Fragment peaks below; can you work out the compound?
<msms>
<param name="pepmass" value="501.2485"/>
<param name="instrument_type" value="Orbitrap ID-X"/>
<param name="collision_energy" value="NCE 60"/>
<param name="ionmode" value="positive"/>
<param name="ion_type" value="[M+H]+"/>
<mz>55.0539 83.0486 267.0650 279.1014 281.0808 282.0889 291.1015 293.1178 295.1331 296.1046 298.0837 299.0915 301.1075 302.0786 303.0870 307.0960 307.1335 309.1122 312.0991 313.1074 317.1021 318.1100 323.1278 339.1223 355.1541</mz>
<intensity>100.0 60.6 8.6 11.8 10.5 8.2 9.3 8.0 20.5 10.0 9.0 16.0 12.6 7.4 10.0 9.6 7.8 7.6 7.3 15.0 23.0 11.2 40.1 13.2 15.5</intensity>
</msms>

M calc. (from [M+H]+): 501.2485 - 1.0073 = 500.2412 Da
5 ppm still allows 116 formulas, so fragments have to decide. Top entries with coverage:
C23H33N8O3P -0.2 ppm, 90%
C24H32F4N4O3 +0.3 ppm, 80%
C28H36O8 +0.4 ppm, 96%
C22H29FN10O3 +0.8 ppm, 91%
C22H43ClFN2O3PS +1.5 ppm, 78%
Going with C28H36O8 here - most fragments fit it, +0.4 ppm off, RDBE 11.
Formulas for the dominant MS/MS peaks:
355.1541 C21H23O5+, loss of C7H14O3
339.1223 C20H19O5+, loss of C8H18O3
323.1278 C20H19O4+, loss of C8H18O4
317.1021 C17H17O6+, loss of C11H20O2
313.1074 C18H17O5+, loss of C10H20O3
299.0915 C17H15O5+, loss of C11H22O3
295.1331 C19H19O3+, loss of C9H18O5
83.0486 C5H7O+, loss of C23H30O7
55.0539 C4H7+, loss of C24H30O8
Give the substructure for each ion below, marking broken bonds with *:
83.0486 *C(=O)C(C)=CC
55.0539 *C(C)=CC
Pretty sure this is CC=C(C)C(=O)Oc1c(OC)c(OC)cc2c1-c1c(cc(OC)c(OC)c1OC)CC(C)(O)C(C)C2 - formula checks out as C28H36O8.
Predicted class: Phenylpropanoids and polyketides / Tannins
